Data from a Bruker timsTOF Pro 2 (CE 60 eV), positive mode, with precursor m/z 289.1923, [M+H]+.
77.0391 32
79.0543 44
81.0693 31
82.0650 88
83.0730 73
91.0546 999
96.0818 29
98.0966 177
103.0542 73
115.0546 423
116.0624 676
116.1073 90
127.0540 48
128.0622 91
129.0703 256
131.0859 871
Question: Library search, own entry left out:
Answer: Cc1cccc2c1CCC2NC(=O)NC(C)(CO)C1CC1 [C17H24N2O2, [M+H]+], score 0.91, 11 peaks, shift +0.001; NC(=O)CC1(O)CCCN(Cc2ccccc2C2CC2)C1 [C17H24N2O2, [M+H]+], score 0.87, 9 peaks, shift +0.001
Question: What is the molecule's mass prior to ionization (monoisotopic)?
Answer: 288.1838
Question: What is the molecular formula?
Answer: C17H24N2O2
Question: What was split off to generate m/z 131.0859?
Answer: C7H14N2O2
Question: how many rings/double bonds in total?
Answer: 7
Question: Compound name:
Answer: N-[(2,3-dihydro-1H-inden-5-yl)methyl]-2-(hydroxymethyl)-3-methylpyrrolidine-1-carboxamide
Question: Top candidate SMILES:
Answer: CC1CCN(C(=O)NCc2ccc3c(c2)CCC3)C1CO
